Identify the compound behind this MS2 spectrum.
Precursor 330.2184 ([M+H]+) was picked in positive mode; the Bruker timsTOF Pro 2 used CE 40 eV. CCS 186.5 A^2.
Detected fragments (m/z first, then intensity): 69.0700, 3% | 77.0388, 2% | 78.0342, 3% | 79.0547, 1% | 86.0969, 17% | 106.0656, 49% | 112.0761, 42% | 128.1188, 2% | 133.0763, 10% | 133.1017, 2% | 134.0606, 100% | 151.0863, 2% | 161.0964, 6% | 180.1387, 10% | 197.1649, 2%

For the [M+H]+ case the neutral comes to 330.2184 - 1.0073 = 329.2111 Da.
Candidates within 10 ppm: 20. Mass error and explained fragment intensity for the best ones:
C19H27N3O2 +2.4 ppm, 100%
C14H28ClN7 +5.0 ppm, 79%
C12H24FN9O +7.1 ppm, 100%
Tie-break: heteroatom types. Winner C19H27N3O2 (+2.4 ppm, RDBE 8); runner-up C12H24FN9O needs more element kinds.
Key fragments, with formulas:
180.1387 C11H18NO+, loss of C8H10N2O
161.0964 C11H13O+, loss of C8H15N3O
134.0606 C8H8NO+, loss of C11H20N2O
133.0763 C8H9N2+, loss of C11H19NO2
112.0761 C6H10NO+, loss of C13H18N2O
106.0656 C7H8N+, loss of C12H20N2O2
86.0969 C5H12N+, loss of C14H16N2O2
Annotation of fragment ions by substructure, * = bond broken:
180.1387 *C1CCC(C(=O)N2CCCCC2)C1
134.0606 *C(=O)C(C)c1cccnc1
112.0761 *C(=O)N1CCCCC1
106.0656 *C(C)c1cccnc1
Structure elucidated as CC(C(=O)NC1CCC(C(=O)N2CCCCC2)C1)c1cccnc1; its formula is C19H27N3O2.
